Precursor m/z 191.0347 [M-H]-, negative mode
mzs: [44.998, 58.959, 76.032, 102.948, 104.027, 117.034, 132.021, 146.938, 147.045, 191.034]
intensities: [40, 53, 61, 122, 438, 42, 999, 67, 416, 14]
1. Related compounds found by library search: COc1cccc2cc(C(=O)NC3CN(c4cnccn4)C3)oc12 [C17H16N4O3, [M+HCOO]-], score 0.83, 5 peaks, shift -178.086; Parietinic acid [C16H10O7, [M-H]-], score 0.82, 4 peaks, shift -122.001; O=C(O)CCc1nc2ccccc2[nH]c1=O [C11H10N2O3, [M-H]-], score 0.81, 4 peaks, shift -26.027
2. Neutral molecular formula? C10H8O4
3. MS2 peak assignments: 147.045 C9H7O2-, 132.021 C8H4O2-, 104.027 C7H4O-
4. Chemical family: Benzofurans
5. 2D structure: COc1cccc2cc(C(=O)O)oc12
6. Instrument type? Orbitrap ID-X, MSn scans merged into one pseudo-MS2
7. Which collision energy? stepped or merged NCE 15/20/40/60
